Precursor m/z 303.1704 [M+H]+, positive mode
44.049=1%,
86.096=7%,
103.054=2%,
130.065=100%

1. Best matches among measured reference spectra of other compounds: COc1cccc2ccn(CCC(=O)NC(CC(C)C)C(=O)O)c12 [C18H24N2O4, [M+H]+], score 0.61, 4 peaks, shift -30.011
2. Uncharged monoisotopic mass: 302.1630
3. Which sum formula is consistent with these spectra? C17H22N2O3
4. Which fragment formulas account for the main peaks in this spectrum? 130.065 C9H8N+; 86.096 C5H12N+
5. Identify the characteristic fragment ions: 86.096 = leucine/isoleucine immonium
6. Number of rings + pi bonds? 8
7. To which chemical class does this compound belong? Organic acids and derivatives > Carboxylic acids and derivatives > Amino acids, peptides, and analogues
8. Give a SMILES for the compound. c1cccc2c1ccn2CCC(=O)NC(CC(C)C)C(=O)O
9. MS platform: Orbitrap ID-X
10. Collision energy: NCE 60%
